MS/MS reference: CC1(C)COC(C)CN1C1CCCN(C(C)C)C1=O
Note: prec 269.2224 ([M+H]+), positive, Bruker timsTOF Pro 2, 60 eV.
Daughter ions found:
70.066 100
110.097 65
112.113 45
126.092 32
80.051 21
98.061 15
68.051 14
95.073 13
94.066 13
82.066 13
108.082 11
77.039 6
96.081 6
109.076 5
91.055 5
85.077 4
81.071 4
93.071 4
140.109 3
69.058 3
Collision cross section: 162.1
